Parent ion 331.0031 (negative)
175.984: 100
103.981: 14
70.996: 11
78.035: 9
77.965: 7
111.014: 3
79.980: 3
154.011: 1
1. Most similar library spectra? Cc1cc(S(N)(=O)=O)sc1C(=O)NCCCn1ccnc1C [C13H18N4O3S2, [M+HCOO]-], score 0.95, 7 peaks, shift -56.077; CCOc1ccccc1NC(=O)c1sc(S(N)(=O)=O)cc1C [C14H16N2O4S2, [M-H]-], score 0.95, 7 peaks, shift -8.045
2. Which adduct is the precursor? [M-H]-
3. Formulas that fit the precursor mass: C12H10F2N2O3S2 (+0.9 ppm), C13H10ClFO7 (+1.4 ppm), C9H9ClF4N4OS (-5.4 ppm), C14H9ClN4O2S (-9.3 ppm); 121 CHNOPSFCl formulas within 10 ppm
4. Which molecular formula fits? C12H10F2N2O3S2
5. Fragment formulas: 175.984 C5H6NO2S2-, 77.965 NO2S-
6. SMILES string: Cc1cc(S(N)(=O)=O)sc1C(=O)Nc1ccc(F)c(F)c1
7. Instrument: Bruker timsTOF Pro 2
8. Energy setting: 40 eV
9. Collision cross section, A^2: 168.7
